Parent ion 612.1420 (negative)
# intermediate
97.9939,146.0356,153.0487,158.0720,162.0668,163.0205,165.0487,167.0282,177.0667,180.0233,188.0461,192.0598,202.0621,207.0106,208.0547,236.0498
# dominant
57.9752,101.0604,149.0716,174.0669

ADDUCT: [M+HCOO]-
NEUTRAL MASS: 567.1458
CANDIDATE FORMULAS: C25H23F2N9OS2 (+0.5 ppm), C20H30ClF4N3O7S (+1.6 ppm), C18H26F5N5O8S (+2.8 ppm), C23H29N5O8S2 (-3.5 ppm), C25H20F3N9O2S (+4.4 ppm); 333 CHNOPSFCl formulas within 5 ppm
FORMULA: C23H29N5O8S2
FRAGMENTS: 236.0498 C10H10N3O2S-; 208.0547 C9H10N3OS-; 180.0233 C7H6N3OS-; 167.0282 C7H7N2OS-; 165.0487 C8H9N2S-; 149.0716 C8H9N2O-; 101.0604 C5H9O2-; 57.9752 CNS-
RDBE: 12
SMILES: CCC=C(C(=O)NC1C(=O)N2C(C(=O)OCOC(=O)C(C)(C)C)=C(COC(N)=O)CSC12)c1csc(N)n1
NAME: Cefcapene pivoxil
INSTRUMENT: Orbitrap ID-X
COLLISION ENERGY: NCE 60%
